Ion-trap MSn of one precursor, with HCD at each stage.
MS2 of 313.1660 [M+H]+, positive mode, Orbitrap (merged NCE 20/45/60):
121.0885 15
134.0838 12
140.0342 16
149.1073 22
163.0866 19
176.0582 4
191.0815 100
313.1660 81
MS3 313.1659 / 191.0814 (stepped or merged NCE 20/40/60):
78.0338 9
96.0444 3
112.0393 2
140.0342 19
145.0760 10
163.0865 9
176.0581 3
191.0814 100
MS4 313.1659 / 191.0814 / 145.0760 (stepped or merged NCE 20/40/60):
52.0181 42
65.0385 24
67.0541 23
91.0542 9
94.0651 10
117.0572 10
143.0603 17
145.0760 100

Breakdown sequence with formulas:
C17H21N4O2+, minus C7H10N2 gives C10H11N2O2+, minus CH2O2 gives C9H9N2+
Formula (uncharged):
C17H20N4O2
Identify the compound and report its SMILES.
CCc1cc(N2CCN(c3ccc(C(=O)O)cn3)CC2)ccn1
